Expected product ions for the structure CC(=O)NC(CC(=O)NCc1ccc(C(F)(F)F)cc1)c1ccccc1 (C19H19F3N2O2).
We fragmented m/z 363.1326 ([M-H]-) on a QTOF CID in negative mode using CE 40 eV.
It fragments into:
145.0273 13 C7H4F3-
154.0474 42 C8H6F2N-
174.0538 2 C8H7F3N-
196.0584 100 C10H8F2NO-
216.0646 28 C10H9F3NO-
245.0969 3
